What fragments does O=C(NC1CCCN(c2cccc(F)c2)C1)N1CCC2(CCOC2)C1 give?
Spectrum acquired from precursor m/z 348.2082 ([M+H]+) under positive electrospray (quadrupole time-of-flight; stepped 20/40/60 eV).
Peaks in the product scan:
INTENSE: 348.2086 / 221.1090 / 178.1033 | MODERATE: 176.0873 / 150.0719 / 128.1075 / 122.0405 / 95.0295
Collision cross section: 187.3
